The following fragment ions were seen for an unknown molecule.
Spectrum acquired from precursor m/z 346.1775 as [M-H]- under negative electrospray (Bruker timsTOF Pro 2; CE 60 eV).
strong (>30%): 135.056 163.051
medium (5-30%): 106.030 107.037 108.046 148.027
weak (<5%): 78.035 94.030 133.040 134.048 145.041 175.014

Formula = C18H25N3O4
Smiles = CC(C)C(NC1CCOCC1)C(=O)Nc1ccc2oc(=O)n(C)c2c1
